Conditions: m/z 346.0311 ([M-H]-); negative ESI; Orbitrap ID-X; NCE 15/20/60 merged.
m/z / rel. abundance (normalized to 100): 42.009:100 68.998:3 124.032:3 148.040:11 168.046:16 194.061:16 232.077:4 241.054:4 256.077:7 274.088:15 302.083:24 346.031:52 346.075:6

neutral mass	347.0382
formula	C14H14BrN5O
fragments	148.040 C6H4N4O-
rdbe	10
smiles	Cc1cc(-c2ccc(CNc3nnnn3C)o2)ccc1Br
